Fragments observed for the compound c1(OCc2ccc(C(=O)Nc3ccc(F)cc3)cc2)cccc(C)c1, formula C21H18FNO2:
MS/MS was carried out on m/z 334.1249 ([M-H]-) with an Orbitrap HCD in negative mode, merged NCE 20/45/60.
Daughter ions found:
Intense (above 30% of base peak): m/z 227.0749 [C14H10FNO-] / 334.1234 [C21H17FNO2-]
Moderate (5-30%): m/z 110.0406 [C6H5FN-] / 136.0200 [C7H3FNO-] / 226.0665
